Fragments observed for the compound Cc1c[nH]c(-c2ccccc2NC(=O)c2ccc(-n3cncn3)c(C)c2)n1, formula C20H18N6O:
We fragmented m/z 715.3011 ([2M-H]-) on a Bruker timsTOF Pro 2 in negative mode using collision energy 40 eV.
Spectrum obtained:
- abundant: 357.1476 [C20H17N6O-]
- low abundance: 200.0585; 339.1362 [C20H15N6-]
Ion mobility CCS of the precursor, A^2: 257.6
